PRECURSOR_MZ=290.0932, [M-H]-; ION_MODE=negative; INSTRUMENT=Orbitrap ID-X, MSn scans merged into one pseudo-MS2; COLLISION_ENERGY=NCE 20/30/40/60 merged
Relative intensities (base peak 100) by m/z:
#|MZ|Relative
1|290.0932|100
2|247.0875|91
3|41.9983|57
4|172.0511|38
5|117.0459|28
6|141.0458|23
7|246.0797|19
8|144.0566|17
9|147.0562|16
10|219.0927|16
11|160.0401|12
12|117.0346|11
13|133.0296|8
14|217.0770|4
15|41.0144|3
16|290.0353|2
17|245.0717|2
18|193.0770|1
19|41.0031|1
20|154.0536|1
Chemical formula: C17H13N3O2. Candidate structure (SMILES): c1cccc2nc(CNC(=O)c3coc4ccccc34)[nH]c12.
